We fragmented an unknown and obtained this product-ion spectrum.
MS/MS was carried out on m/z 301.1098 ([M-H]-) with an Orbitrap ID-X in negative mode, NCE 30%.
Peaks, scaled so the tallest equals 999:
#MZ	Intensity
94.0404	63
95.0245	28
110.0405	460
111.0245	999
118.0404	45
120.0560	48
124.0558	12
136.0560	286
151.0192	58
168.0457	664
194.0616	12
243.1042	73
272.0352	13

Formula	C15H15FN4O2
Groups	amide; aniline nitrogen; benzene ring; aryl fluoride
Smiles	O=C(COc1ccc(F)cc1)NC1CN(c2cnccn2)C1
